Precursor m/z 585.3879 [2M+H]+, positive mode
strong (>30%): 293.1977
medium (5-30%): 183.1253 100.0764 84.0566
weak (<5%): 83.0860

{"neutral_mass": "292.1899", "formula": "C15H24N4O2", "smiles": "C1(C(=O)N2CC(OC)CC2c2nncn2C)CCCCC1", "instrument": "Bruker timsTOF Pro 2", "collision_energy": "20/40/60 eV combined", "ccs": "242.4"}
